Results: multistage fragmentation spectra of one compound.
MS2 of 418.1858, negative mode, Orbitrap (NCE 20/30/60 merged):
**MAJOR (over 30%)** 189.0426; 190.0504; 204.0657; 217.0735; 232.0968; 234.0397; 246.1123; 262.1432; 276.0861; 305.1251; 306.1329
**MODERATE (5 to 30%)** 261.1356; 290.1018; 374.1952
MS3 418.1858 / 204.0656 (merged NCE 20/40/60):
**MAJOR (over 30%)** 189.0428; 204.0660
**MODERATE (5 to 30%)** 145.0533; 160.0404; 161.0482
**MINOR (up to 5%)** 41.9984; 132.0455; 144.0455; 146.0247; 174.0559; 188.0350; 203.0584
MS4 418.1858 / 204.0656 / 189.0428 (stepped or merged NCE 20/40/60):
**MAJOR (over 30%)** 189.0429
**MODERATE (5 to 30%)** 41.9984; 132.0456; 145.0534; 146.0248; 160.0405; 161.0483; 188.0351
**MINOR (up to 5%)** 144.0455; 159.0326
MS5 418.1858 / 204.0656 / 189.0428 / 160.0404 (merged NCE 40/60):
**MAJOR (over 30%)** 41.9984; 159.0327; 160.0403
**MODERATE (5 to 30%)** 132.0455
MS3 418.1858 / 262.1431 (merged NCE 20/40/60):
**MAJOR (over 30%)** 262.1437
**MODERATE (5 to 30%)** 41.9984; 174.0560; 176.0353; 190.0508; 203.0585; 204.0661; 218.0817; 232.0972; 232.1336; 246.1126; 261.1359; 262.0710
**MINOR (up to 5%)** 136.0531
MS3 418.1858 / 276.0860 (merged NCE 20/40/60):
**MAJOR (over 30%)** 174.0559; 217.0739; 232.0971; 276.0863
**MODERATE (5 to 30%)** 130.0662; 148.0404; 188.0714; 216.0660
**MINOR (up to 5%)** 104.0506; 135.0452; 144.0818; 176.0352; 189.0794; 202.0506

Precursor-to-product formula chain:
C22H28NO7-, minus C11H18O4 gives C11H10NO3-, minus CH3 gives C10H7NO3-, minus CHO gives C9H6NO2-
C22H28NO7-, minus C7H8O4 gives C15H20NO3-
C22H28NO7-, minus C8H14O2 gives C14H14NO5-
Question: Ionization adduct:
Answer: [M-H]-
Question: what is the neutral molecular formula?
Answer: C22H29NO7
Question: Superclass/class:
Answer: Amino acids, peptides, and analogues
Question: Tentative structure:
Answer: CCC(C)C(C(=O)O)N1Cc2c(OCC=C(C)C)c(C)c(OC)c(C(=O)O)c2C1=O
